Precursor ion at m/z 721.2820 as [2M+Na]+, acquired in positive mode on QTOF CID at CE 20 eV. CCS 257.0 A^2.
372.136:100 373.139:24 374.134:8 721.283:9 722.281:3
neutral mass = 349.1460
formula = C17H23N3O3S
